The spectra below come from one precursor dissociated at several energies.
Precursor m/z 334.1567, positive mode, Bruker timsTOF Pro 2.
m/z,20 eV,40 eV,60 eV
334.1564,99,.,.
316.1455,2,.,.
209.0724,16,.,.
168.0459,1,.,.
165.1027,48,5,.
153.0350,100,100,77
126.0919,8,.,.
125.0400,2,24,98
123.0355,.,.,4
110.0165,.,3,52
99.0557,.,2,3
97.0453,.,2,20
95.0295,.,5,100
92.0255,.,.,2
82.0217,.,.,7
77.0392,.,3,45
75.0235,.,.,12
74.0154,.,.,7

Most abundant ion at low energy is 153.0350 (C8H6FO2+); at high energy it is 95.0295 (C6H4F+).
adduct: [M+H]+
formula: C17H20FN3O3
smiles: COc1cc(C(=O)NC2CCC(Cc3nnc(C)o3)C2)ccc1F
